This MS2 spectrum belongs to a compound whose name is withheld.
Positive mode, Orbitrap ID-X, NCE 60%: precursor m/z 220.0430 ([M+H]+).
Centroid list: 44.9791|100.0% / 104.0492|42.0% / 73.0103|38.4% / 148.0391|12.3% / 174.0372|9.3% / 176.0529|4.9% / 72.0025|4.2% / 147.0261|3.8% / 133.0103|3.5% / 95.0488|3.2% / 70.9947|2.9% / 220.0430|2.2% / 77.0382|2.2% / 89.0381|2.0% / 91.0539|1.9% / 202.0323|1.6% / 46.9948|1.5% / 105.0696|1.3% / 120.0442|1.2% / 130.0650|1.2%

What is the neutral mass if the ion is [M+H]+? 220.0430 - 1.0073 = 219.0357 Da.
Within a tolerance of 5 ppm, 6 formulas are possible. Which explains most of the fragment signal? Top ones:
C11H9NO2S +1.5 ppm, 100%
C6H12F3NS2 -2.8 ppm, 61%
C8H10FNO3S -3.7 ppm, 85%
Fragment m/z 174.0372 (C10H8NS+) is derivable from C11H9NO2S only; C8H10FNO3S lacks the atoms for it.
Top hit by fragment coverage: C11H9NO2S [+1.5 ppm, RDBE 8]
With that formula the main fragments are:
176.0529 C10H10NS+, loss of carbon dioxide (CO2)
174.0372 C10H8NS+, loss of formic acid (or H2O + CO) (CH2O2)
95.0488 C6H7O+, loss of C5H3NOS
Matched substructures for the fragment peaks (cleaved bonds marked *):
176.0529 *c1ccc(-c2nc(C)cs2)cc1
174.0372 *c1ccc(-c2nc(C)cs2)cc1
These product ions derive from Cc1csc(-c2ccc(C(=O)O)cc2)n1, molecular formula C11H9NO2S.
